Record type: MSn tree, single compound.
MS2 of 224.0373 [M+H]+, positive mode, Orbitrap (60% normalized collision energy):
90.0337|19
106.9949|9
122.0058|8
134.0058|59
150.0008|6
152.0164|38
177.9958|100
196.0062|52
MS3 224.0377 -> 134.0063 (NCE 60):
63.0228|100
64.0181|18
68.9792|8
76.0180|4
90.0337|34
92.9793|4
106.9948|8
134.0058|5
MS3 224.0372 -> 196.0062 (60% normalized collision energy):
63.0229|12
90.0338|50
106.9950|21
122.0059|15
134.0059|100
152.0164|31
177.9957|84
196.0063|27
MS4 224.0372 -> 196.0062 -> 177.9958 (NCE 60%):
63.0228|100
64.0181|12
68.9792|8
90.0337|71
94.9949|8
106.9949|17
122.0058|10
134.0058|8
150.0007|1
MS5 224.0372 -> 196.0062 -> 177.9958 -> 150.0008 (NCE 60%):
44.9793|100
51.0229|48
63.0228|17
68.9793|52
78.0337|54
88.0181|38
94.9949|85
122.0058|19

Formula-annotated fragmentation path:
C10H10NO3S+ -(C3H6O3)-> C7H4NS+
C10H10NO3S+ -(C2H4)-> C8H6NO3S+ -(H2O)-> C8H4NO2S+ -(CO)-> C7H4NOS+
{"formula": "C10H9NO3S", "smiles": "c12nccc(OCC)c1cc(C(=O)O)s2", "name": "4-Ethoxythieno[2,3-b]pyridine-2-carboxylic acid"}
